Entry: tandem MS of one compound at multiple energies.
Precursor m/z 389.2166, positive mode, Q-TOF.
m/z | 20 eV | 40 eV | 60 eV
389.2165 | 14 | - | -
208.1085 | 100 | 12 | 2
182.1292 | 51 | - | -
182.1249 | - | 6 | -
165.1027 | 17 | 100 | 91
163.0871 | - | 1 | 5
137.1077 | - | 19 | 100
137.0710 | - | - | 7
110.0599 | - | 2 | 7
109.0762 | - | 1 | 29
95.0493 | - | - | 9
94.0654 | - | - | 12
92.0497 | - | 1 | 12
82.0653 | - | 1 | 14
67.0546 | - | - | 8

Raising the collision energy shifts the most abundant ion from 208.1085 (C10H14N3O2+) to 137.1077 (C8H13N2+).
Question: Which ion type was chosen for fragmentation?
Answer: [M+H]+
Question: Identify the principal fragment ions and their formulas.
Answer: 208.1085 C10H14N3O2+, 182.1292 C9H16N3O+, 165.1027 C9H13N2O+, 137.1077 C8H13N2+, 109.0762 C6H9N2+
Question: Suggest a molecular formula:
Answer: C18H27F3N4O2
Question: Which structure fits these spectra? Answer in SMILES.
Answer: C1CCCCC1C(NC(=O)NCc1c(CC)c(CC)n[nH]c1=O)C(F)(F)F
